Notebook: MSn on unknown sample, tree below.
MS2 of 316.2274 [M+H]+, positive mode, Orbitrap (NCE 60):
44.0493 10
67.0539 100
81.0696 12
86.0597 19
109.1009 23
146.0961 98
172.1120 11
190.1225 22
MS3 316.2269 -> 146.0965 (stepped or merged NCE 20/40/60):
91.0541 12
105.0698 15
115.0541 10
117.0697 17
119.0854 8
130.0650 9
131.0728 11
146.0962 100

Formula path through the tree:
C20H30NO2+ -(C10H18O2)-> C10H12N+
Formula: C20H29NO2
Class: Organoheterocyclic compounds / Tetrahydroisoquinolines
Smiles: OC(COCC1CC2CCC1C2)CN1CCc2ccccc2C1
